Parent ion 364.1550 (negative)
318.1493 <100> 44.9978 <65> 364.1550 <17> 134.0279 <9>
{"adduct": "[M+HCOO]-", "candidate_formulas": "C11H19F2N7O2 (-0.1 ppm), C13H25N3O4S (+0.7 ppm), C14H18FN7O (+3.5 ppm); 16 CHNOPSFCl formulas within 5 ppm", "formula": "C13H25N3O4S", "precursor_ion": "C14H26N3O6S-", "neutral_losses": "CH2O2 (formic acid from the adduct) to 318.1493", "smiles": "C1CN(C(=O)NCCN2CCOCC2(C)C)CCS1(=O)=O", "instrument": "Orbitrap ID-X", "collision_energy": "15% (normalized)"}
